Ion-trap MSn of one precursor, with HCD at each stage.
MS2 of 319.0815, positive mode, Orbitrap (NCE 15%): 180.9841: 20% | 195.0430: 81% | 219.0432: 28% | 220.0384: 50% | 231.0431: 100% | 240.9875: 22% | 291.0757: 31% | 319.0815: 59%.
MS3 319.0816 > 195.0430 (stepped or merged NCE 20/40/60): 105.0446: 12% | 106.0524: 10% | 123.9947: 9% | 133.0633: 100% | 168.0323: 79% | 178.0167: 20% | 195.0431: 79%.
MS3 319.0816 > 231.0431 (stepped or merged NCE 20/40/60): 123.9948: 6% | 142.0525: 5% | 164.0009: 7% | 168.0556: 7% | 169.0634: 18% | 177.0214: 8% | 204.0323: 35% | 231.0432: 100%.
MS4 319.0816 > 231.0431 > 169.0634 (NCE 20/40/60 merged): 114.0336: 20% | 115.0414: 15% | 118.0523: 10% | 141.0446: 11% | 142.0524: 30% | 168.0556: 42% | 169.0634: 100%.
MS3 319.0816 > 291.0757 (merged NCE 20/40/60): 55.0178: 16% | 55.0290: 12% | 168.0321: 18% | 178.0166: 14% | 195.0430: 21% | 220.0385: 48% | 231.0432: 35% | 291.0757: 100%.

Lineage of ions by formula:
C12H12ClN8O+ -(C4H4N4O)-> C8H8ClN4+
C12H12ClN8O+ -(CH4N4O)-> C11H8ClN4+
C12H12ClN8O+ -(N2)-> C12H12ClN6O+
ADDUCT: [M+H]+
FORMULA: C12H11ClN8O
SMILES: n1(CCC(=O)Nc2cc(Cl)ccc2-n2cncn2)cnnn1
